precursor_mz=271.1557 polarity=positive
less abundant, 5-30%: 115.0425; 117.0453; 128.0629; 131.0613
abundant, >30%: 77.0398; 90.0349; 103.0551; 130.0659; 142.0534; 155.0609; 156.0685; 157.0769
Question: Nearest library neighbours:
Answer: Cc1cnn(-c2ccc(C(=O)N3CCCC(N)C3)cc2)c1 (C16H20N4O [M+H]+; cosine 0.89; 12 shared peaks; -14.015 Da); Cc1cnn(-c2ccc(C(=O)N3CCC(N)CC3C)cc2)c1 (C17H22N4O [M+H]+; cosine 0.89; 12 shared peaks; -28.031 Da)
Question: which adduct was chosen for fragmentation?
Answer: [M+H]+
Question: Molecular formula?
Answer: C15H18N4O
Question: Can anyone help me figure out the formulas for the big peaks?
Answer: 157.0769 C10H9N2+; 156.0685 C10H8N2+; 155.0609 C10H7N2+; 142.0534 C9H6N2+; 130.0659 C9H8N+; 115.0425 C8H5N+; 90.0349 C6H4N+; 77.0398 C6H5+
Question: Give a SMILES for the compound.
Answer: Cc1cnn(-c2ccc(C(=O)N3CCC(N)C3)cc2)c1
Question: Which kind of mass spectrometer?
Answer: Bruker timsTOF Pro 2
Question: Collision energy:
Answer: 60 eV
Question: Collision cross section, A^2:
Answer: 167.4
